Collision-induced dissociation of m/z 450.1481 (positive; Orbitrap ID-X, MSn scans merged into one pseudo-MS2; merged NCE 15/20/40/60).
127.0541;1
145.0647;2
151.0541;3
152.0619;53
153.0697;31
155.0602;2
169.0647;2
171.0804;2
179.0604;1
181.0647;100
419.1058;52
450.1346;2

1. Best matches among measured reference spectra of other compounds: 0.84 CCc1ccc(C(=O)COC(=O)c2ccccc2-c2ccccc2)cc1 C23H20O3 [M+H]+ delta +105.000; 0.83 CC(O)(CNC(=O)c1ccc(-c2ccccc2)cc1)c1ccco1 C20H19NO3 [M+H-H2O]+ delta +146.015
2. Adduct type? [M+H]+
3. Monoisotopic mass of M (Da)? 449.1409
4. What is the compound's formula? C24H23N3O4S
5. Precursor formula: C24H24N3O4S+
6. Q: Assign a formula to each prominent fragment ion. 419.1058 C23H19N2O4S+; 181.0647 C13H9O+; 152.0619 C12H8+
7. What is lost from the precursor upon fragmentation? CH5N (methylamine) to 419.1058
8. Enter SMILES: c1cccc(-c2ccc(C(=O)Nc3sc4c(c3C(=O)NC)CCN(C(=O)OC)C4)cc2)c1
